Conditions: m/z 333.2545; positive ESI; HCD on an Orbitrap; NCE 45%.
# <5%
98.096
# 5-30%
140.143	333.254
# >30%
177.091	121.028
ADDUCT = [M+H]+
FORMULA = C20H32N2O2
SMILES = CCCCOc1ccc(C(=O)NCC2CCN(C(C)C)CC2)cc1
